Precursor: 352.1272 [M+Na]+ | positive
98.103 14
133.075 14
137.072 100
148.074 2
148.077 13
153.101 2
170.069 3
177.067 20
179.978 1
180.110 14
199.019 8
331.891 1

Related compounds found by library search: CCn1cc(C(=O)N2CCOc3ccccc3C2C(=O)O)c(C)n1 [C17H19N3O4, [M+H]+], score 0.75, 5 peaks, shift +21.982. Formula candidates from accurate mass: C17H19N3O4 (+1.3 ppm), C13H26F2NO2PS (-3.1 ppm), C9H24ClN7O2S (-6.4 ppm); 46 CHNOPSFCl formulas within 10 ppm. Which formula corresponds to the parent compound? C17H19N3O4. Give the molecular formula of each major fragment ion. 148.077 C9H10NO+; 137.072 C7H9N2O+; 133.075 C6H10N2Na+. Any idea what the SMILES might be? Cc1nn(C)c(C)c1C(=O)N1CCOc2ccccc2C1C(=O)O. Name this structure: 4-(1,3,5-trimethyl-1H-pyrazole-4-carbonyl)-2,3,4,5-tetrahydro-1,4-benzoxazepine-5-carboxylic acid. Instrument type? Bruker timsTOF Pro 2. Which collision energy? 40 eV. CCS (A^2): 185.6.
